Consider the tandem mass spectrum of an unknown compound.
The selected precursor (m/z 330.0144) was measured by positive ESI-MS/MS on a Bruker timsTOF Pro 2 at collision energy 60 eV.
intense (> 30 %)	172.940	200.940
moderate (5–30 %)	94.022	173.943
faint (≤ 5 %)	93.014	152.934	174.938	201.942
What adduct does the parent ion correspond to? [M+H]+. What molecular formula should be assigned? C13H13BrFNO3. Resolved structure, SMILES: O=C(O)C1CCN(C(=O)c2cc(F)cc(Br)c2)CC1.
